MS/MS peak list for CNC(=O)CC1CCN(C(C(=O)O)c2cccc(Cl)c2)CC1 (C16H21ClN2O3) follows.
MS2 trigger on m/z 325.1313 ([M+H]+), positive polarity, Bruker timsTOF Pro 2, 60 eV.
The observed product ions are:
m/z: 77.040; h: 999; ann: C6H5+ / m/z: 79.055; h: 48; ann: C6H7+ / m/z: 80.051; h: 124; ann: C5H6N+ / m/z: 81.071; h: 36; ann: C6H9+ / m/z: 82.067; h: 840; ann: C5H8N+ / m/z: 83.050; h: 82; ann: C5H7O+ / m/z: 84.082; h: 102; ann: C5H10N+ / m/z: 96.082; h: 34; ann: C6H10N+ / m/z: 98.098; h: 104; ann: C6H12N+ / m/z: 113.016; h: 657; ann: C6H6Cl+ / m/z: 125.016; h: 294; ann: C7H6Cl+ / m/z: 126.092; h: 111; ann: C7H12NO+ / m/z: 134.037; h: 59 / m/z: 140.108; h: 68; ann: C8H14NO+ / m/z: 141.011; h: 485; ann: C7H6ClO+ / m/z: 169.007; h: 46; ann: C8H6ClO2+
